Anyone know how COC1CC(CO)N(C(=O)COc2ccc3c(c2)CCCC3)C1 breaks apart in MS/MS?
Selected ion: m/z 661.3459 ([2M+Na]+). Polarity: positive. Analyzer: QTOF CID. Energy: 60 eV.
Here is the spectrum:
124.037 3
164.067 2
220.016 37
342.168 100
CCS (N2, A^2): 256.6
